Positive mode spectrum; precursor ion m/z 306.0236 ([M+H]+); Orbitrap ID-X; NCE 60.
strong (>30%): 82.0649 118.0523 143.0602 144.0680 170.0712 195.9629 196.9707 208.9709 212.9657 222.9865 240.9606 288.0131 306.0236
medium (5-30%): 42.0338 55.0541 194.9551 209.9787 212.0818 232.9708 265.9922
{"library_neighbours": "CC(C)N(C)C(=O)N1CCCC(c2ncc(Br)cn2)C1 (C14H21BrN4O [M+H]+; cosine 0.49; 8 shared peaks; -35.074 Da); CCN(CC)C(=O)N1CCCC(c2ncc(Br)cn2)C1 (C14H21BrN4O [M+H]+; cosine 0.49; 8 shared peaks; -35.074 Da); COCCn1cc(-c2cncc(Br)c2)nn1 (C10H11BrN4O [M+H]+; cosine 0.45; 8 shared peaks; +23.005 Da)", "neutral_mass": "305.0164", "formula": "C13H12BrN3O", "fragments": "222.9865 C9H8BrN2+, 170.0712 C10H8N3+, 144.0680 C9H8N2+, 143.0602 C9H7N2+, 82.0649 C5H8N+", "smiles": "O=C1c2c(Br)c3ncccc3n2CCN1C1CC1"}
